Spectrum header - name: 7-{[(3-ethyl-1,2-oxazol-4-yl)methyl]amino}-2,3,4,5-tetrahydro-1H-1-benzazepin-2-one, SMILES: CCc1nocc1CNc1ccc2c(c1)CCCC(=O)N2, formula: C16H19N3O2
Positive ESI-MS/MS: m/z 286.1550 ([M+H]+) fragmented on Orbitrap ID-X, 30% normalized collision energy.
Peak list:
'54.034': 15 <C3H4N+>, '82.029': 69 <C4H4NO+>, '98.060': 7 <C5H8NO+>, '132.081': 5 <C9H10N+>, '147.092': 7 <C9H11N2+>, '159.092': 4 <C10H11N2+>, '176.094': 100 <C10H12N2O+>, '177.102': 22 <C10H13N2O+>, '189.102': 10 <C11H13N2O+>, '241.133': 4 <C15H17N2O+>, '269.128': 5 <C16H17N2O2+>, '286.154': 10 <C16H20N3O2+>
